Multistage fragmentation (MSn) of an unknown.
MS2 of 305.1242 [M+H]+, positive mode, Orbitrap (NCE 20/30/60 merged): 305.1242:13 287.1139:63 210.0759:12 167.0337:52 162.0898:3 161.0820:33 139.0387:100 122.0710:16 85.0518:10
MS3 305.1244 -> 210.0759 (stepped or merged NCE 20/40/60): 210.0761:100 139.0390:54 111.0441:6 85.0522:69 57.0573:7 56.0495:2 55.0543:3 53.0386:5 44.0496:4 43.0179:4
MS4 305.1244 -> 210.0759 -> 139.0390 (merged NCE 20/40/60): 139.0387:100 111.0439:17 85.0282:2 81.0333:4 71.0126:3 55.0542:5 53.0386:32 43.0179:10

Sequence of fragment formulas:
C14H17N4O4+ -(C4H5N3)-> C10H12NO4+ -(C3H5NO)-> C7H7O3+
formula: C14H16N4O4
smiles: Cc1cc(=O)c(OCC(=O)NCCNc2ncccn2)co1
